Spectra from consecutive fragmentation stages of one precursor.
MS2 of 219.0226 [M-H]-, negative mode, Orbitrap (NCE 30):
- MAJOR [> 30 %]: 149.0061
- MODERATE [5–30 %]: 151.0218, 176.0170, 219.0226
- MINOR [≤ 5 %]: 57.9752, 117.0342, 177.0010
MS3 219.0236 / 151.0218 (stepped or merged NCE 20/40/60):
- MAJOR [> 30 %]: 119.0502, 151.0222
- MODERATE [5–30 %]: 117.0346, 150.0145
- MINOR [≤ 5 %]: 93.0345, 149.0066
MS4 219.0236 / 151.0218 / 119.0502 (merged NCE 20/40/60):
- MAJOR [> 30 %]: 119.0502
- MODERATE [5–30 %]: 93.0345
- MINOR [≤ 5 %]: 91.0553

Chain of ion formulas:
C10H7N2O2S-, minus C2N2O gives C8H7OS-, minus S gives C8H7O-
formula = C10H8N2O2S
smiles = NC1=NC(=O)C(=Cc2ccc(O)cc2)S1
name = Z-5-(4-Hydroxybenzylidene)-2-imino-1,3-thiazolidin-4-one
